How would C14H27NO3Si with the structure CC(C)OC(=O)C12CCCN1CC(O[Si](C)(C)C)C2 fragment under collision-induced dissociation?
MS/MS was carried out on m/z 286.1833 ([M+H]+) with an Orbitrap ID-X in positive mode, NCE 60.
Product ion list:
+++ >30%: 108.0803 [C7H10N+] | ++ 5-30%: 80.0491 [C5H6N+] 198.1304 [C10H20NOSi+]
